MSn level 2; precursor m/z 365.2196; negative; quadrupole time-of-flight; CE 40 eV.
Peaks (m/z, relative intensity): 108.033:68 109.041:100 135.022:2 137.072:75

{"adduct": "[M+HCOO]-", "candidate_formulas": "C17H28N4O2 (+0.5 ppm), C12H29ClN8 (+3.2 ppm), C10H25FN10O (+5.4 ppm), C15H27F3N4 (+8.2 ppm), C13H24N10 (+8.9 ppm); 13 CHNOPSFCl formulas within 10 ppm", "formula": "C17H28N4O2", "precursor_ion": "C18H29N4O4-", "fragments": "137.072 C7H9N2O-; 109.041 C5H5N2O-; 108.033 C5H4N2O-", "smiles": "CCOc1ncccc1NC(=O)NC1CC(C)(C)NC(C)(C)C1"}
